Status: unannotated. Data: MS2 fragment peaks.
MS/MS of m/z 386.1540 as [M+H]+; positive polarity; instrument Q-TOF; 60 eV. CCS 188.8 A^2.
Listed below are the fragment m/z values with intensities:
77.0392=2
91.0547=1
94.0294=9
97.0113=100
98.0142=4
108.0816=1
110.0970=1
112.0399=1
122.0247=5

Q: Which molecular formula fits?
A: C20H23N3O3S
Q: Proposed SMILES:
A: C(=O)(c1ncccc1O)N1CCC2(CC1)CC2N(Cc1ccsc1)C(C)=O
